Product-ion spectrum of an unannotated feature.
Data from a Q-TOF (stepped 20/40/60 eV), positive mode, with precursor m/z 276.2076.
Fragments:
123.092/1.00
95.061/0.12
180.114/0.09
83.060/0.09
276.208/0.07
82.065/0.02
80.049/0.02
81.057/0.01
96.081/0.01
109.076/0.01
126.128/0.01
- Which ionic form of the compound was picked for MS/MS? [M+H]+
- Based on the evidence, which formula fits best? C16H25N3O
- Predicted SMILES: Cn1cc(C(C)(C)C(=O)N2CC(C)(C)C2C2CC2)cn1
